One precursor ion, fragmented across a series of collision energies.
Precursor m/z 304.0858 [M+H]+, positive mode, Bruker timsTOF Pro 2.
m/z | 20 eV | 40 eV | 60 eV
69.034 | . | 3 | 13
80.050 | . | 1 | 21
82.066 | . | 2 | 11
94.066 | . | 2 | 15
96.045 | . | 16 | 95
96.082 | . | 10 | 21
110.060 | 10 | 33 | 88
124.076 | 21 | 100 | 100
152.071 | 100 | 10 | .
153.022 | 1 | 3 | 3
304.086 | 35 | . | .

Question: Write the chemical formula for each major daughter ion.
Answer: 124.076 C7H10NO+; 110.060 C6H8NO+; 96.082 C6H10N+; 96.045 C5H6NO+; 94.066 C6H8N+; 82.066 C5H8N+; 80.050 C5H6N+
Question: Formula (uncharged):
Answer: C15H14ClN3O2
Question: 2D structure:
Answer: Cc1cnc(CCCc2nc(-c3ccccc3Cl)no2)o1
